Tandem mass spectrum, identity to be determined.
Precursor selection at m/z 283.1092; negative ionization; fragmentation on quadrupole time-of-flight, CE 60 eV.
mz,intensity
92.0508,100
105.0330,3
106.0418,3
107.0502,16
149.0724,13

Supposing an [M-H]- ion, M works out to 283.1092 + 1.0073 = 284.1165 Da.
formula_candidates=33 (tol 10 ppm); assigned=C16H16N2O3; error=+1.4 ppm; rdbe=10
Sub-formulas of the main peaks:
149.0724 C8H9N2O-, loss of C8H6O2
107.0502 C7H7O-, loss of C9H8N2O2
106.0418 C7H6O-, loss of C9H9N2O2
92.0508 C6H6N-, loss of C10H9NO3
Likely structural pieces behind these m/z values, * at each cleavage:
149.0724 *Nc1cccc(C(=O)NC)c1
107.0502 *c1cc(C)ccc1O
106.0418 *c1cc(C)ccc1O
92.0508 *Nc1cccc(*)c1
Result: 2-hydroxy-5-methyl-N-[3-(methylcarbamoyl)phenyl]benzamide | C16H16N2O3 | c1(C(=O)NC)cccc(NC(=O)c2cc(C)ccc2O)c1
